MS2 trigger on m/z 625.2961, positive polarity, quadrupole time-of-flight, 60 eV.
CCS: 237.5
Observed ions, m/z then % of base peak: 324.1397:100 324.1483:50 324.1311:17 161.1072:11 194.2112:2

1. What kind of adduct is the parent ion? [2M+Na]+
2. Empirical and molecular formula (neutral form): C15H19N5O2
3. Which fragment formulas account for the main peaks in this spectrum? 161.1072 C10H13N2+
4. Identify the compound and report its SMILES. CN(CCC(N)=O)C(=O)c1cccc(Nc2cnn(C)c2)c1
